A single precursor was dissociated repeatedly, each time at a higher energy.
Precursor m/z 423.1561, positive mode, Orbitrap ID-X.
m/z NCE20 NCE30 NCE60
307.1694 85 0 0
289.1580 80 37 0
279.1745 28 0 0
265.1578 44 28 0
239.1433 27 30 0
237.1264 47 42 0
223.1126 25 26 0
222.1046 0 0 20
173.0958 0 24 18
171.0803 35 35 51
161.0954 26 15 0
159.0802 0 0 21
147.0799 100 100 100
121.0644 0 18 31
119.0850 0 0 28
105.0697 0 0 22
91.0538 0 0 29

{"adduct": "[M+H-H2O]+", "formula": "C21H29O8P", "name": "Prednisolone phosphate", "smiles": "C12CCC3=CC(=O)C=CC3(C)C1C(O)CC1(C)C2CCC1(O)C(=O)COP(=O)(O)O"}
